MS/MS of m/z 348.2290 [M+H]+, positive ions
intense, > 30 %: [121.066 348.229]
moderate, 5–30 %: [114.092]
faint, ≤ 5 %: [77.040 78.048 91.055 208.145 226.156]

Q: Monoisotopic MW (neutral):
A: 347.2209
Q: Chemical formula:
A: C19H29N3O3
Q: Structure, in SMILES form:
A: COc1ccc(CN2CCN(C(=O)CN3CCC(O)CC3)CC2)cc1
Q: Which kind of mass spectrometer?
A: Bruker timsTOF Pro 2
Q: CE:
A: stepped 20/40/60 eV
Q: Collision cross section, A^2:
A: 197.9
